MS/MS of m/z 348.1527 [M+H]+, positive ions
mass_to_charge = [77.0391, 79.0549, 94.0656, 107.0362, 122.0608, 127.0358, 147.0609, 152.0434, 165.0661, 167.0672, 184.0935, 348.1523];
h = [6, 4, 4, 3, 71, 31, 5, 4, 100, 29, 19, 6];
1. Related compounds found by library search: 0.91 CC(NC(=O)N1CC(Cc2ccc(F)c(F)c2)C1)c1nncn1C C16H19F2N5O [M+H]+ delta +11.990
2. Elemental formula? C18H19F2N3O2
3. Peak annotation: 184.0935 C10H12F2N+; 167.0672 C10H9F2+; 165.0661 C8H9N2O2+; 147.0609 C10H8F+; 127.0358 C7H5F2+; 107.0362 C6H5NO+; 94.0656 C6H8N+; 77.0391 C6H5+
4. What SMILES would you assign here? N1(C(=O)NCc2cccc(OC)n2)CCCC1c1ccc(F)c(F)c1
5. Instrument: Bruker timsTOF Pro 2
6. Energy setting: stepped 20/40/60 eV
7. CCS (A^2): 177.5
